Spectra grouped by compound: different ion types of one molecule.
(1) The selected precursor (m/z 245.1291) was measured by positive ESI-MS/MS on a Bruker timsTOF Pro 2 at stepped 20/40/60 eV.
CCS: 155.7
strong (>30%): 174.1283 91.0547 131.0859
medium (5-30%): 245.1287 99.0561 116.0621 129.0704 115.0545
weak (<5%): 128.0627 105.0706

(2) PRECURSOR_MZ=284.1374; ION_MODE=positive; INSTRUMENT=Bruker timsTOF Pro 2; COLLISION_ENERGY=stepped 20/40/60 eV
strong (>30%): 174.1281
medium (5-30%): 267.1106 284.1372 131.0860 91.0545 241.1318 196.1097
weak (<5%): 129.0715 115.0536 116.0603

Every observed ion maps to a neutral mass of 261.1484 from 245.1291 as [M+H-NH3]+; 261.1482 from 284.1374 as [M+Na]+.
{"formula": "C14H19N3O2", "fragments": "from the [M+Na]+ precursor, 267.1106 C14H16N2NaO2+; 241.1318 C13H18N2NaO+; 174.1281 C12H16N+; 131.0860 C10H11+; 91.0545 C7H7+", "smiles": "CC(C(=O)NC(N)=O)N1CCC(c2ccccc2)C1"}
